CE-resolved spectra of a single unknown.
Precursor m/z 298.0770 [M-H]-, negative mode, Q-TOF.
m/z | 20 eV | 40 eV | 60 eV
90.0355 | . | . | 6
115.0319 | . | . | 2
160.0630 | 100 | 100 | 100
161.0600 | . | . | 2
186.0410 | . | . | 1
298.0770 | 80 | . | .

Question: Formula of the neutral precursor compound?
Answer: C14H13N5OS
Question: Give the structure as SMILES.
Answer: O=C(CCc1ccsc1)Nc1nnc(-c2ccccn2)[nH]1
Question: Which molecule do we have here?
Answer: N-[5-(pyridin-2-yl)-4H-1,2,4-triazol-3-yl]-3-(thiophen-3-yl)propanamide
